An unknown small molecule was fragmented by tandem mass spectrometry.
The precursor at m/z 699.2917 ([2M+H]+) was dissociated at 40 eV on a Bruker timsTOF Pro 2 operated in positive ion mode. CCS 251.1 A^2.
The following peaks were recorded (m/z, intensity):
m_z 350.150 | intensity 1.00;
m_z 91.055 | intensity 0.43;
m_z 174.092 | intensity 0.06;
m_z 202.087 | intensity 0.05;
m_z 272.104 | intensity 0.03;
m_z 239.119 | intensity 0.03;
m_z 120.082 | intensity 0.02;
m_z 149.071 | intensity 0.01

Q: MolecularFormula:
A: C20H19N3O3
Q: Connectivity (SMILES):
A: COc1cccc(-c2noc(C3CC(=O)N(Cc4ccccc4)C3)n2)c1
Q: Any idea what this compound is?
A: 1-benzyl-4-[3-(3-methoxyphenyl)-1,2,4-oxadiazol-5-yl]pyrrolidin-2-one
